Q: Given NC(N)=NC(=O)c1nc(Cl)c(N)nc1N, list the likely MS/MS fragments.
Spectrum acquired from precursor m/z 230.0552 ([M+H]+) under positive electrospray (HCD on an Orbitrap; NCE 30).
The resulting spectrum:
189.017;100|60.055;82 CH6N3+|171.007;28 C5H4ClN4O+|161.022;15|230.055;7 C6H9ClN7O+|116.001;3|86.035;3 C2H4N3O+|43.029;2 CH3N2+
